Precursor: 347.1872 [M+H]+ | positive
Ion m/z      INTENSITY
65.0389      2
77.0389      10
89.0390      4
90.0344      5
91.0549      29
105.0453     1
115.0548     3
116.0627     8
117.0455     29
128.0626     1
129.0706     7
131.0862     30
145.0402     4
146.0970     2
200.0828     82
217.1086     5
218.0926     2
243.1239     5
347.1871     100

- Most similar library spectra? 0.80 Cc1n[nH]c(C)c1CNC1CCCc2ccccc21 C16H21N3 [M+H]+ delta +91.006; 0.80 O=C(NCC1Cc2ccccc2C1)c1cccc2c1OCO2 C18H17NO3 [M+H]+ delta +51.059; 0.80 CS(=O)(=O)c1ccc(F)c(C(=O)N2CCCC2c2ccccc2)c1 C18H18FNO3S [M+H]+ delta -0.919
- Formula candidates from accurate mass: C21H22N4O (+1.6 ppm), C9H25F2N8O2P (-2.0 ppm), C14H27N4O4P (+8.5 ppm); 45 CHNOPSFCl formulas within 10 ppm
- Which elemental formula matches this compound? C21H22N4O
- Hallmark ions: 91.0549 = benzyl/tropylium; 77.0389 = phenyl
- What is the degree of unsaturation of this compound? 13
- Molecular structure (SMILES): n1c(C(=O)N2Cc3ccccc3CC2C)nc(CC)n1-c1ccccc1
- MS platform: Bruker timsTOF Pro 2
- Collision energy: 20/40/60 eV combined
- CCS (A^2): 188.3
